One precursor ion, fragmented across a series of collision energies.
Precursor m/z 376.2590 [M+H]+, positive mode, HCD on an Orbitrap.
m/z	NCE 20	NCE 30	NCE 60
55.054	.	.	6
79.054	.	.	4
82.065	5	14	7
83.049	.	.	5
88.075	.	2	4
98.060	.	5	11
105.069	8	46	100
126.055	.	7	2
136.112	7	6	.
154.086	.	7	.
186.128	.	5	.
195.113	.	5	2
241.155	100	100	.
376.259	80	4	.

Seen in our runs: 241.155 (C12H21N2O3+) tops the low-energy scan, 105.069 (C8H9+) tops the high-energy scan.
Which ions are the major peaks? 241.155 C12H21N2O3+, 105.069 C8H9+, 98.060 C5H8NO+, 82.065 C5H8N+
Chemical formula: C21H33N3O3
Structure, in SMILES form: CCOC1CC(CNC(=O)N(C)Cc2cccc(C)c2)(N2CCOCC2)C1
